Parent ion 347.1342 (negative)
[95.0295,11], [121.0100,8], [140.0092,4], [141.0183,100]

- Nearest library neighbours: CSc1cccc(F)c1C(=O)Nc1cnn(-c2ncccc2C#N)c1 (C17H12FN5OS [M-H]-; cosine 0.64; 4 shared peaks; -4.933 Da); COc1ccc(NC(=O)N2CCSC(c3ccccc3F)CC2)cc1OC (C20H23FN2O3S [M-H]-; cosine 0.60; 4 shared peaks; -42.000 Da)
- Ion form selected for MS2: [M-H]-
- Neutral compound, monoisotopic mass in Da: 348.1420
- What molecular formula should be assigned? C17H21FN4OS
- What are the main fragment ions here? 141.0183 C7H6FS-; 140.0092 C7H5FS-; 121.0100 C7H2FO-; 95.0295 C6H4F-
- functional_groups: amide, thioether, benzene ring, piperidine, pyrazole, aryl fluoride
- Identify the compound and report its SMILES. c1cnn(C)c1N1CCCC(NC(=O)c2c(F)cccc2SC)C1
- Compound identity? 2-fluoro-N-[1-(1-methyl-1H-pyrazol-5-yl)piperidin-3-yl]-6-(methylsulfanyl)benzamide
- MS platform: Bruker timsTOF Pro 2
- Energy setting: 20 eV
- CCS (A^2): 183.0
